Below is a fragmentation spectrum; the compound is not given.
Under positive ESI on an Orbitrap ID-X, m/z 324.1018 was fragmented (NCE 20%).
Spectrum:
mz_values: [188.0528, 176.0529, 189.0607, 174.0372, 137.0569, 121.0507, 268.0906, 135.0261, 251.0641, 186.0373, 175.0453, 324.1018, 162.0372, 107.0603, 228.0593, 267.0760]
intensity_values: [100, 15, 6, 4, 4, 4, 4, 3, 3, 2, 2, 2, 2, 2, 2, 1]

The [M+H]+ assignment implies a neutral mass of 324.1018 - 1.0073 = 323.0945 Da.
34 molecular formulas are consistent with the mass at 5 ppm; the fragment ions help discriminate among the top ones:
C14H17N3O4S +1.7 ppm, 90%
C7H14F5N7S -2.0 ppm, 93%
C15H13N7S -2.4 ppm, 99%
C9H12F3N7O3 -2.6 ppm, 99%
C10H16F2N5O3P -4.2 ppm, 92%
Candidate C15H13N7S preferred (-2.4 ppm, RDBE 13); candidates such as C9H12F3N7O3 achieve the same coverage only with more heteroatom kinds.
Given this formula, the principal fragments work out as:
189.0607 C11H11NS+, loss of C4H3N6
188.0528 C11H10NS+, loss of C4H4N6
176.0529 C10H10NS+, loss of C5H4N6
174.0372 C10H8NS+, loss of C5H6N6
137.0569 C4H5N6+, loss of C11H9NS
Fragmentation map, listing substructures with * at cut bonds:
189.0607 *CCc1nc(-c2ccccc2)cs1
188.0528 *CCc1nc(-c2ccccc2)cs1
176.0529 *Cc1nc(-c2ccccc2)cs1
174.0372 *Cc1nc(-c2ccccc2)cs1
Identification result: N-[2-(4-phenyl-1,3-thiazol-2-yl)ethyl]tetraazolo[1,5-b]pyridazin-6-amine (C15H13N7S) with SMILES c1ccc(-c2csc(CCNc3ccc4nnnn4n3)n2)cc1.
